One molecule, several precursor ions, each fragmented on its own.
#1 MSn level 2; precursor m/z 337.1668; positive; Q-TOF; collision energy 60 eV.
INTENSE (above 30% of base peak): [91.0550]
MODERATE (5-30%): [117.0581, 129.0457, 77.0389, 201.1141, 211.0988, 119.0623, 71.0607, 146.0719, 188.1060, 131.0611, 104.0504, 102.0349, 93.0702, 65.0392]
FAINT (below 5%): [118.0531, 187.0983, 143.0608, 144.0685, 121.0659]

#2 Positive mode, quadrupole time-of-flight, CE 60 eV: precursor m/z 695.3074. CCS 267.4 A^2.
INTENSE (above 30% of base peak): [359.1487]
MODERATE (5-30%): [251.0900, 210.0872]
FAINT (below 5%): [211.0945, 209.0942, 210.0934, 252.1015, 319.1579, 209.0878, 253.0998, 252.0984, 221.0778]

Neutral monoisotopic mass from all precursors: 336.1595 from 337.1668 as [M+H]+, 336.1591 from 695.3074 as [2M+Na]+.
{"formula": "C19H20N4O2", "fragments": "from the [2M+Na]+ precursor, 359.1487 C19H20N4NaO2+; 251.0900 C12H12N4NaO+", "smiles": "CCc1n[nH]c(-c2ccccc2NC(=O)COc2ccc(C)cc2)n1"}
